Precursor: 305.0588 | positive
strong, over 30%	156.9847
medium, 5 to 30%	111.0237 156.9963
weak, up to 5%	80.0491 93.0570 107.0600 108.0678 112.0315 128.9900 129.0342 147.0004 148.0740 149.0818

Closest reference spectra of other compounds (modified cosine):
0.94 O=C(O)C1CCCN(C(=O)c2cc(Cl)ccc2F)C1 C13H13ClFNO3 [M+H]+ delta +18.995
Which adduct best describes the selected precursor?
[M+H]+
Neutral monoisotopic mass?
304.0527
Which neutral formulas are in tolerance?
C11H10F2N2O6 (+2.7 ppm), C14H10ClFN4O (-3.9 ppm), C15H13O5P (+4.8 ppm); 37 CHNOPSFCl formulas within 5 ppm
Suggest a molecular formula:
C14H10ClFN4O
Rings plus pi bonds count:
11
Report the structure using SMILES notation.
Cc1ccn2c(NC(=O)c3cc(F)ccc3Cl)nnc2c1
MS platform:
Orbitrap ID-X
Collision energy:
60% (normalized)
